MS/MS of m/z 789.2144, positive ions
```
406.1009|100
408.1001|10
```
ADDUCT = [2M+Na]+
FORMULA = C17H19F2N3O3S
PRECURSOR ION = C34H38F4N6NaO6S2+
RDBE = 9
INSTRUMENT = Bruker timsTOF Pro 2
COLLISION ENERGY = 40 eV
CCS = 265.1
